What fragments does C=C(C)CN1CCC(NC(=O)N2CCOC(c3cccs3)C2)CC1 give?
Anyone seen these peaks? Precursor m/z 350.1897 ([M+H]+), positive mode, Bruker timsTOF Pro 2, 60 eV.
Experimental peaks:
MAJOR [>30%]: 70.0287 82.0651 84.0807 97.0109 125.0713 134.0061 138.1279 181.1342
